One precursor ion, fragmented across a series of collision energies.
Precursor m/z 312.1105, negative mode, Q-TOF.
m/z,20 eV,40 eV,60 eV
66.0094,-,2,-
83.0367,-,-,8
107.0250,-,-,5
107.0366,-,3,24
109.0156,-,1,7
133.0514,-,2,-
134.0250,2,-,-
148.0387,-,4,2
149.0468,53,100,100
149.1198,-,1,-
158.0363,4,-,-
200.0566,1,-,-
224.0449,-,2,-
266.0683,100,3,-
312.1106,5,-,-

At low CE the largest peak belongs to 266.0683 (C13H8N5O2-); by high CE, 149.0468 (C6H5N4O-) is largest.
{"adduct": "[M-H]-", "formula": "C15H15N5O3", "smiles": "CCOC(=O)Nc1ccc(Oc2cc(C)nc3ncnn23)cc1", "name": "ethyl N-[4-({5-methyl-[1,2,4]triazolo[1,5-a]pyrimidin-7-yl}oxy)phenyl]carbamate"}
